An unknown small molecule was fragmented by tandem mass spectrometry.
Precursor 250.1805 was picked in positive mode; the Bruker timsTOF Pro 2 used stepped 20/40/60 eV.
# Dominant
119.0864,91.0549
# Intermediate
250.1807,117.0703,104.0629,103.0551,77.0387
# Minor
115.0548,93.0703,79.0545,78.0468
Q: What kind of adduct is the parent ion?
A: [M+H]+
Q: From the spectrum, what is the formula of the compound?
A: C15H23NO2
Q: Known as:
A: 3-({[(4-ethylphenyl)methyl]amino}methyl)-2-methyloxolan-3-ol
Q: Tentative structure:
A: OC1(CNCc2ccc(CC)cc2)CCOC1C
